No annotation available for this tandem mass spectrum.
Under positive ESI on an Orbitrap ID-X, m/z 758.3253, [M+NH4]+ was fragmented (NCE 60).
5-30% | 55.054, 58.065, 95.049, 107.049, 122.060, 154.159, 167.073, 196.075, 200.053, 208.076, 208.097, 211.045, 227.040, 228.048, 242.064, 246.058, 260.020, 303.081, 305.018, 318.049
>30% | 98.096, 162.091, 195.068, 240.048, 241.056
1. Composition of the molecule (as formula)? C37H48N4O8S2
2. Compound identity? Odevixibat
3. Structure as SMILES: CCCCC1(CCCC)CN(c2ccccc2)c2cc(SC)c(OCC(=O)NC(C(=O)NC(CC)C(=O)O)c3ccc(O)cc3)cc2S(=O)(=O)N1
